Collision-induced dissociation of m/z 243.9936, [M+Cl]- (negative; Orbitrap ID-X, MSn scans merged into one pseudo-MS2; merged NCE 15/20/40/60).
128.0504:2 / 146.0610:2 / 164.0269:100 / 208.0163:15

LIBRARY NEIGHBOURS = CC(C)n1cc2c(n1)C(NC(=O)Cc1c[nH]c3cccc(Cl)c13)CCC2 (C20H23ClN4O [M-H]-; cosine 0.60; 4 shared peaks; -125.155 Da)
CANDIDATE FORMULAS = C10H8ClNO2 (-0.8 ppm), C8H4FN3O3 (+2.5 ppm), C5H5F2N3O4 (-2.9 ppm); 6 CHNOPSFCl formulas within 5 ppm
FORMULA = C10H8ClNO2
SMILES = O=C(O)Cc1cc2cc(Cl)ccc2[nH]1
